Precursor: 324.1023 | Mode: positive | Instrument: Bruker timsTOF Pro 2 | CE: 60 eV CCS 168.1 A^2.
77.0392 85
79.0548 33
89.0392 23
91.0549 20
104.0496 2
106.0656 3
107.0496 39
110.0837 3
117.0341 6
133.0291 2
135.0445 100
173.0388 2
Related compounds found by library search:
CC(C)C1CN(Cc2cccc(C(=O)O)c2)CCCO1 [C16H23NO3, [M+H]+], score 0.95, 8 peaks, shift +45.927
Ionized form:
[M+H]+
Calc. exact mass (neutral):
323.0940
Based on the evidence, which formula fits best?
C14H17N3O4S
Which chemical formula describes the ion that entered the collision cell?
C14H18N3O4S+
SMILES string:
CCn1cc(S(=O)(=O)NCc2cccc(C(=O)O)c2)nc1C
Compound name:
3-[(1-ethyl-2-methyl-1H-imidazole-4-sulfonamido)methyl]benzoic acid
